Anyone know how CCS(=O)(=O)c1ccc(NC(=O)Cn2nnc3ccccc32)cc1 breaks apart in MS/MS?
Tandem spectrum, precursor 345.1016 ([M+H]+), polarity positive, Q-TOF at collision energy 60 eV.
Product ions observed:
77.0387;28, 91.0542;9, 104.0497;73, 105.0576;100, 107.0497;11, 120.0453;7, 120.0564;22, 133.0526;27, 140.0169;6, 167.0727;6, 170.0275;12, 195.0923;7
CCS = 169.1
